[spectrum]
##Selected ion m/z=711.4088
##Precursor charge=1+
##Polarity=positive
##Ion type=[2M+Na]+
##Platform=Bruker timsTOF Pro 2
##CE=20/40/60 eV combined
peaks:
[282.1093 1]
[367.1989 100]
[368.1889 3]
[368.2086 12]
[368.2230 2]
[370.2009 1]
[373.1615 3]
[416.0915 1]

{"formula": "C20H28N2O3", "fragments": "367.1989 C20H28N2NaO3+", "smiles": "COC(=O)C1CCCC1NC(C(=O)N1CCCCC1)c1ccccc1"}
